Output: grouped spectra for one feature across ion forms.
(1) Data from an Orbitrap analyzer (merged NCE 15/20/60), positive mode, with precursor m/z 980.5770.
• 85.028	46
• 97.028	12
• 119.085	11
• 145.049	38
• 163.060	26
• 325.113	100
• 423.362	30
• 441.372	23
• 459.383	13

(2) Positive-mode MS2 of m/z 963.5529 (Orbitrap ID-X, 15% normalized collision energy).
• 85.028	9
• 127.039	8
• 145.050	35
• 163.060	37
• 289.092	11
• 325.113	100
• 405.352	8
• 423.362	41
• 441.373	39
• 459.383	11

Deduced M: 962.5432 from 980.5770 as [M+NH4]+, 962.5456 from 963.5529 as [M+H]+.
Formula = C48H82O19
Fragments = from the [M+NH4]+ precursor, 441.372 C30H49O2+, 423.362 C30H47O+, 163.060 C6H11O5+, 145.049 C6H9O4+, 85.028 C4H5O2+
Class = Lipids and lipid-like molecules > Steroids and steroid derivatives
Smiles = CC(CCC(OC1OC(COC2OC(CO)C(O)C(O)C2O)C(O)C(O)C1OC1OC(CO)C(O)C(O)C1O)C(C)(C)O)C1CCC2(C)C3CC=C4C(CCC(O)C4(C)C)C3(C)C(O)CC12C
Name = Mogroside III A1
